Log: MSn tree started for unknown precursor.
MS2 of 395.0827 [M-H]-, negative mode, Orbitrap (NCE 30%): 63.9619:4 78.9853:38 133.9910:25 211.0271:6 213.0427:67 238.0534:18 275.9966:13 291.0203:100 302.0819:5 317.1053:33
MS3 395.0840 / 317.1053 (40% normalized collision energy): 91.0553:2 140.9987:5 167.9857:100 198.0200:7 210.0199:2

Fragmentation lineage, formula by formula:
C18H20ClN2O4S-, minus CH2O2S gives C17H18ClN2O2-
- Which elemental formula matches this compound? C18H21ClN2O4S
- Which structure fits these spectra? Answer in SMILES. O(C)c1ccc(NC(=O)CN(CCc2ccccc2)S(C)(=O)=O)cc1Cl
